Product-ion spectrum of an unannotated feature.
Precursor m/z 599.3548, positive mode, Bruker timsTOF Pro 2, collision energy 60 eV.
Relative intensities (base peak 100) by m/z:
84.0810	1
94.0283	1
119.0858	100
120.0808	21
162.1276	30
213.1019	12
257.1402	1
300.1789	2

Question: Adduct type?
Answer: [2M+H]+
Question: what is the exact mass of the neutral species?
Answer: 299.1746
Question: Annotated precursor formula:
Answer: C32H43N10O2+
Question: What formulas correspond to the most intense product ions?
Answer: 162.1276 C11H16N+; 119.0858 C9H11+
Question: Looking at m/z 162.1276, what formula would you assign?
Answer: C11H16N+
Question: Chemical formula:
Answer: C16H21N5O
Question: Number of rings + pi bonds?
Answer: 9
Question: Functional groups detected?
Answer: lactam, tertiary amine, benzene ring
Question: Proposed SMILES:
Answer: Cc1ccc(C)c(CN(C)Cc2nnc3n2CCNC3=O)c1
